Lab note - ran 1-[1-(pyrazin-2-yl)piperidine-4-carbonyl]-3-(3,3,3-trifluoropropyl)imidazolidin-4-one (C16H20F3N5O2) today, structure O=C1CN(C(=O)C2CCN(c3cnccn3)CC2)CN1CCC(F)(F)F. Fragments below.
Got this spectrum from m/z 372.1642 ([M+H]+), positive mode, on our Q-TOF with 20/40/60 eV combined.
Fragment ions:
abundant, >30%: 190.098; 372.165; 108.056; 162.103
less abundant, 5-30%: 134.072; 172.087; 79.030; 81.045
low abundance, <5%: 160.087; 247.120; 82.066; 219.125; 146.072; 133.069; 107.061; 96.056; 126.053; 145.076
CCS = 187.8
